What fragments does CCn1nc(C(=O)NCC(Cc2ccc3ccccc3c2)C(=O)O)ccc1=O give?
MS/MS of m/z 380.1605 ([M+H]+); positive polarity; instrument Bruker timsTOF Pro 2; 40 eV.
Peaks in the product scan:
> 30 %: m/z 195.081 [C14H11O+]	167.086 [C13H11+]	151.051 [C7H7N2O2+]
5–30 %: m/z 165.071 [C13H9+]	141.070 [C11H9+]	123.020 [C5H3N2O2+]
≤ 5 %: m/z 166.078 [C13H10+]	140.046 [C5H6N3O2+]	95.013
